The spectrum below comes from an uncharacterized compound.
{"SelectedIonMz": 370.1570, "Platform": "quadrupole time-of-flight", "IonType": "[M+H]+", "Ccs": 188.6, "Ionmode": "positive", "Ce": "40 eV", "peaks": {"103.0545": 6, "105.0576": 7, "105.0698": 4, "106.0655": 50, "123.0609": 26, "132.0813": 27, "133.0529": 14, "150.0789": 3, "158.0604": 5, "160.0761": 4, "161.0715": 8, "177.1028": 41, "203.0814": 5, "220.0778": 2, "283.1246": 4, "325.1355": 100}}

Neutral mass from [M+H]+: 370.1570 - 1.0073 = 369.1497 Da.
Mass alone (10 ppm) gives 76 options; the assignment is C20H20FN3O3, error +2.3 ppm, RDBE 12.
Annotated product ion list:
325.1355 C19H18FN2O2+, loss of formamide (or NH3 + CO) (CH3NO)
203.0814 C11H11N2O2+, loss of C9H10FNO
177.1028 C10H13N2O+, loss of C10H8FNO2
158.0604 C10H8NO+, loss of C10H13FN2O2
132.0813 C9H10N+, loss of C11H11FN2O3
123.0609 C8H8F+, loss of C12H13N3O3
106.0655 C7H8N+, loss of C13H13FN2O3
105.0576 C7H7N+, loss of C13H14FN2O3
103.0545 C8H7+, loss of C12H14FN3O3
Fragments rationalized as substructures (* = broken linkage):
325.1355 *Cc1ccc(NC2CC(=O)N(CCc3ccc(F)cc3)C2=O)cc1
177.1028 *CC(*)Nc1ccc(CC(N)=O)cc1
123.0609 *CCc1ccc(F)cc1
106.0655 *Cc1ccc(N*)cc1
So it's NC(=O)Cc1ccc(NC2CC(=O)N(CCc3ccc(F)cc3)C2=O)cc1, which fits C20H20FN3O3.
